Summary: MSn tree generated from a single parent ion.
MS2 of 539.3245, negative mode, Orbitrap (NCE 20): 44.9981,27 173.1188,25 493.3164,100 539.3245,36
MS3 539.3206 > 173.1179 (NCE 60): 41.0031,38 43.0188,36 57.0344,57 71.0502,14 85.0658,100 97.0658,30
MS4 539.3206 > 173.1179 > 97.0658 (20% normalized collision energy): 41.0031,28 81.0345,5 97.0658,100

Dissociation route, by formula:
C29H47O9- -(C20H30O6)-> C9H17O3- -(C3H8O2)-> C6H9O-
- What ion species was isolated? [M+HCOO]-
- What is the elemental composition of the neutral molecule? C28H46O7
- What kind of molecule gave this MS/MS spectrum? Lipids and lipid-like molecules > Steroids and steroid derivatives > Bile acids, alcohols and derivatives
- Biosynthetic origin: Terpenoids > Steroids > Ecdysteroids
- Output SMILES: CC(CC(O)C(C)(O)C1CCC2(O)C3=CC(=O)C4CC(O)C(O)CC4(C)C3CCC12C)C(C)(C)O
- What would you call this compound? Makisteron-A
- Source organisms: Taxus cuspidata, Rhaponticum carthamoides and others
